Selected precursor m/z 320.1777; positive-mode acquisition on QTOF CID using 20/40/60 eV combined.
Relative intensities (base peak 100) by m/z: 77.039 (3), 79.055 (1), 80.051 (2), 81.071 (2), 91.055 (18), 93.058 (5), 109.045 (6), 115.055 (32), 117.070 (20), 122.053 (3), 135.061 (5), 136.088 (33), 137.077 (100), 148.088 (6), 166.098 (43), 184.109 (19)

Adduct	[M+H]+
Neutral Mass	319.1696
Precursor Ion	C17H23FN3O2+
Fragments	184.109 C8H14N3O2+, 137.077 C9H10F+, 115.055 C9H7+
Diagnostic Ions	109.045 = fluorobenzyl
Formula	C17H22FN3O2
Rdbe	8
Groups	alcohol, benzene ring, aryl fluoride
Smiles	Cc1cc(F)ccc1C(C)n1cc(CC2(O)CCOCC2)nn1
Name	4-({1-[(1S)-1-(4-fluoro-2-methylphenyl)ethyl]-1H-1,2,3-triazol-4-yl}methyl)oxan-4-ol
